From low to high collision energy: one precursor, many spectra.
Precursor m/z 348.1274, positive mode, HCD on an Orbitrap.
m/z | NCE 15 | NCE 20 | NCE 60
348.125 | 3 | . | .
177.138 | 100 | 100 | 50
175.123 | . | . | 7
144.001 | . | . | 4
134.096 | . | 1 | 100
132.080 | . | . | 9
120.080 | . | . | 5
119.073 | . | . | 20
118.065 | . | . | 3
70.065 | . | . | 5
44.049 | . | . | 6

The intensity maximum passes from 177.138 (C11H17N2+) at low energy to 134.096 (C9H12N+) at high energy.
{"adduct": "[M+H]+", "fragments": "177.138 C11H17N2+, 134.096 C9H12N+, 119.073 C8H9N+", "formula": "C18H19ClFN3O", "smiles": "Cc1ccccc1N1CCN(C(=O)Nc2ccc(F)c(Cl)c2)CC1"}
